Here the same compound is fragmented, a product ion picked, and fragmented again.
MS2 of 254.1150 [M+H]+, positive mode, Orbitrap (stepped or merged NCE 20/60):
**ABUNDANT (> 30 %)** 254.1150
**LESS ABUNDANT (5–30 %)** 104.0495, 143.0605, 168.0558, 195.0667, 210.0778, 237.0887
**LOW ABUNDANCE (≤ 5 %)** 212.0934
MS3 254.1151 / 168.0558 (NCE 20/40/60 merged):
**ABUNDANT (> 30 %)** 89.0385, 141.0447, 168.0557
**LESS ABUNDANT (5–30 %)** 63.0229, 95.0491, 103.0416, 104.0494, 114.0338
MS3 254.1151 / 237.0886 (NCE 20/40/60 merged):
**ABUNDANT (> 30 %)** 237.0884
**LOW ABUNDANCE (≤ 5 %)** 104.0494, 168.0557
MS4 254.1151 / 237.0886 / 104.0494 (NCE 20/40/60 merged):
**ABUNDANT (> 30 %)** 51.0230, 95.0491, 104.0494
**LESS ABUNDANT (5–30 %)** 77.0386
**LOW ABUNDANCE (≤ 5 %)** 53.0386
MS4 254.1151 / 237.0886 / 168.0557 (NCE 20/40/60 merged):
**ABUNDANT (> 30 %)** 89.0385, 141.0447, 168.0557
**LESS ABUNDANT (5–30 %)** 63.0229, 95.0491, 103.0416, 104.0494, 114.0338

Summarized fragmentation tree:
C12H12N7+, minus H3N gives C12H9N6+
What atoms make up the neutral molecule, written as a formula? C12H11N7
Compound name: triamterene
Structure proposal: Nc1nc(N)c2nc(-c3ccccc3)c(N)nc2n1
